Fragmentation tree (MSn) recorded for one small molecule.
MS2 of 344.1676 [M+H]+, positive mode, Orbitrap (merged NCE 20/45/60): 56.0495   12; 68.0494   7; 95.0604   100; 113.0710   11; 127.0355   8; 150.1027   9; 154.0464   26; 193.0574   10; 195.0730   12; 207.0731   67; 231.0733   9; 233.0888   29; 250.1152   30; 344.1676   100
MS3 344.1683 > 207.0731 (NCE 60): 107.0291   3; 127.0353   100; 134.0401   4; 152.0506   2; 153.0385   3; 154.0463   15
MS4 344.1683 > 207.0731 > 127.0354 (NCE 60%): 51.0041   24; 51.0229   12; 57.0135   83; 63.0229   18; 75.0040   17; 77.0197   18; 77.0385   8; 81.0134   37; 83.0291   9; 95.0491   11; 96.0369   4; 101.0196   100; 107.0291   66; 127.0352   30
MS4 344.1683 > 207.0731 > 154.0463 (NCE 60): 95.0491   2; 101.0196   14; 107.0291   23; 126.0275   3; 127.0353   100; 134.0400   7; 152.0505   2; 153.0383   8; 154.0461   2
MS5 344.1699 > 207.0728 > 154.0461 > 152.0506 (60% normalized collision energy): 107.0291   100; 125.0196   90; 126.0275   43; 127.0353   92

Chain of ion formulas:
C18H20F2N5+ -(C7H11N3)-> C11H9F2N2+ -(C3H3N)-> C8H6F2N+
1. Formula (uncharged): C18H19F2N5
2. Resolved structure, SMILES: Cc1cn[nH]c1CNC1CCc2nc(-c3ccc(F)cc3F)cn2C1
